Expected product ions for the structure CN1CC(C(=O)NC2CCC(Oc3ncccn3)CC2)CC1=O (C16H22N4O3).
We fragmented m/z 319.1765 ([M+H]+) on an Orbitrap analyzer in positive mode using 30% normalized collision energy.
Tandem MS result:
mz,intensity,formula
44.049,12,C2H6N+
81.070,7,C6H9+
97.039,7,C4H5N2O+
98.096,3,C6H12N+
100.039,10,C4H6NO2+
143.081,11,C6H11N2O2+
180.102,73,C10H14NO2+
223.144,100,C12H19N2O2+
